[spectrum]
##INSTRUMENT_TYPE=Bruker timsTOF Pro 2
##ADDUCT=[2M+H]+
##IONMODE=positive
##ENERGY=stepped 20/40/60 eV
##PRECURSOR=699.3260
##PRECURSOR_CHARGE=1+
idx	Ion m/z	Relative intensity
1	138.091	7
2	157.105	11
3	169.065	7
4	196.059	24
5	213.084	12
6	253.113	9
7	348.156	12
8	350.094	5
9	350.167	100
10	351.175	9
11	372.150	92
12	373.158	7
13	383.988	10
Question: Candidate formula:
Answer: C18H21F2N3O2
Question: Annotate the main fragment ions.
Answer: 350.167 C18H22F2N3O2+, 213.084 C10H11F2N2O+, 138.091 C8H12NO+
Question: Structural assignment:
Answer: CCC(NC(=O)N1CCc2c(F)ccc(F)c2C1)c1c(C)noc1C
Question: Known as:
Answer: N-[1-(3,5-dimethyl-1,2-oxazol-4-yl)propyl]-5,8-difluoro-1,2,3,4-tetrahydroisoquinoline-2-carboxamide
